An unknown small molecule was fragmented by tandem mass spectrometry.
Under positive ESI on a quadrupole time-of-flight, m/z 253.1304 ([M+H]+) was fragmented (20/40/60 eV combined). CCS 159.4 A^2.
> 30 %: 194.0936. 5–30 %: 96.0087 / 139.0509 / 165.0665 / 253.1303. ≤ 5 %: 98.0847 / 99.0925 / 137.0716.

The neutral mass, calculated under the [M+H]+ assumption, is 253.1304 - 1.0073 = 252.1231 Da.
The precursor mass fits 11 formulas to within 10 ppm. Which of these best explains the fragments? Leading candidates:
C8H17FN4O4 -1.0 ppm, 6%
C11H16N4O3 +3.5 ppm, 100%
C9H13FN8 -6.3 ppm, 6%
C6H17ClN8O +6.9 ppm, 79%
C11H16F4N2 -7.3 ppm, 6%
Taking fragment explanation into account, C11H16N4O3 ranks highest (+3.5 ppm; RDBE 6).
Proposed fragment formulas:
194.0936 C9H12N3O2+, loss of C2H5NO
165.0665 C8H9N2O2+, loss of C3H8N2O
139.0509 C6H7N2O2+, loss of C5H10N2O
99.0925 C5H11N2+, loss of C6H6N2O3
98.0847 C5H10N2+, loss of C6H7N2O3
96.0087 C4H2NO2+, loss of C7H15N3O
Solution: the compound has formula C11H16N4O3 and SMILES c1cc(C(=O)N2CCN(CC(=O)NC)CC2)no1.
